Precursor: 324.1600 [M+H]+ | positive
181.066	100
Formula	C20H21NO3
Precursor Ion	C20H22NO3+
Groups	amide; benzene ring; morpholine
Smiles	CCC1CN(C(=O)C2c3ccccc3Oc3ccccc32)CCO1
Instrument	Bruker timsTOF Pro 2
Collision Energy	40 eV
Ccs	174.2
